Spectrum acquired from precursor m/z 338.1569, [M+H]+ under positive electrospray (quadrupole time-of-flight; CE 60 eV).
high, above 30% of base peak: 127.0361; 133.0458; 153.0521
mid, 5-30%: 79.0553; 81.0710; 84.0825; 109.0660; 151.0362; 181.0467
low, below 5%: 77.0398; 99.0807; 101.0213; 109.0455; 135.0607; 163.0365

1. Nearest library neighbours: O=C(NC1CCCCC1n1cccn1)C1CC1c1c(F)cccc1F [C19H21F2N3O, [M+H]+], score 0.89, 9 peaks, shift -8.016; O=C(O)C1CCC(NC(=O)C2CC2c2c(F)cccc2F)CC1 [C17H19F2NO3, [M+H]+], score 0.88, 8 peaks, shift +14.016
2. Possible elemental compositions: C13H24F5NOS (-0.8 ppm), C18H21F2NO3 (+2.0 ppm), C12H23N3O8 (+3.3 ppm); 39 CHNOPSFCl formulas within 10 ppm
3. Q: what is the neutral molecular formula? C18H21F2NO3
4. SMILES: COC(=O)CC1(NC(=O)C2CC2c2cc(F)ccc2F)CCCC1
